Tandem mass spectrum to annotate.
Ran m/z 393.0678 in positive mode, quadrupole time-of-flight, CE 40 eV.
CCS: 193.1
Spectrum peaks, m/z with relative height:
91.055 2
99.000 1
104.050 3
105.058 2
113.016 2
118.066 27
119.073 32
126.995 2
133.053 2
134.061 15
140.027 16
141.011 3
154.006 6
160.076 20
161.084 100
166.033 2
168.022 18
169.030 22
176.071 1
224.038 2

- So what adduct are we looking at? [M+H]+
- Composition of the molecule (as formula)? C18H17ClN2O4S
- Functional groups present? amide, aniline nitrogen, sulfonamide, benzene ring, aryl chloride
- SMILES: c12ccc(Cl)cc1N(S(=O)(=O)c1ccc3c(c1)CCN3C(C)=O)CCO2
